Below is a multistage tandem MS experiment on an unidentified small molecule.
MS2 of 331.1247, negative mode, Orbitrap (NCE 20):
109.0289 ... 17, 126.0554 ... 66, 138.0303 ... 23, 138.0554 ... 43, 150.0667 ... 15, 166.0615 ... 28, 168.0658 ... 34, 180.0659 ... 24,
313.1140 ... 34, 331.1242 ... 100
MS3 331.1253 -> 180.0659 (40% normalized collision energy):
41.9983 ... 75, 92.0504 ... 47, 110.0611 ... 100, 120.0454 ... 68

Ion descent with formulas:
C12H19N4O7- -(C3H9N3O4)-> C9H10NO3-
Question: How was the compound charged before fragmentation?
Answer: [M-H]-
Question: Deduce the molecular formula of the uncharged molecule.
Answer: C12H20N4O7
Question: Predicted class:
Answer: Organic acids and derivatives > Carboxylic acids and derivatives > Carboxylic acid derivatives
Question: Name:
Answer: Zanamivir
Question: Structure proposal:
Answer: CC(=O)NC1C(N=C(N)N)C=C(C(=O)O)OC1C(O)C(O)CO
